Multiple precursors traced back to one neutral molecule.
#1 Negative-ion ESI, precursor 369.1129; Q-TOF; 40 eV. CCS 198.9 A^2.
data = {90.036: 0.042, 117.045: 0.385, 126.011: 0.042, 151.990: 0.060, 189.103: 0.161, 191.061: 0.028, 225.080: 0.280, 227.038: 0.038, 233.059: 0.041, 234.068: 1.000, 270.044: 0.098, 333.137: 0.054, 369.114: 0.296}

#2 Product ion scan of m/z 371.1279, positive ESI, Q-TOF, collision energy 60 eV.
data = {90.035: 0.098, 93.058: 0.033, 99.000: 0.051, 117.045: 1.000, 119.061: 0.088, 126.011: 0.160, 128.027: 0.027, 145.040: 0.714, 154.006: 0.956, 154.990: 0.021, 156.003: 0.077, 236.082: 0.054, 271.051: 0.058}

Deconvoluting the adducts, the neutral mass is 370.1202 from 369.1129 as [M-H]-, 370.1206 from 371.1279 as [M+H]+.
{"formula": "C19H19ClN4O2", "fragments": "from the [M-H]- precursor, 270.044 C14H9ClN3O-, 234.068 C14H8N3O-, 225.080 C11H14ClN2O-, 189.103 C11H13N2O-, 117.045 C7H5N2-", "smiles": "CC(C)CNC(=O)c1ccc(NC(=O)c2cnc3cc[nH]c3c2)cc1Cl"}
